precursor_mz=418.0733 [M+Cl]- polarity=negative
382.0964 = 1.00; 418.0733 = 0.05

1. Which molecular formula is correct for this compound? C20H18ClN3O3
2. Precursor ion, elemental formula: C20H18Cl2N3O3-
3. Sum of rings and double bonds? 13
4. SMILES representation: CC(NC(=O)c1cc2cc(Cl)ccc2[nH]1)c1cccc(N2CCOC2=O)c1
5. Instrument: Orbitrap ID-X
6. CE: NCE 15%
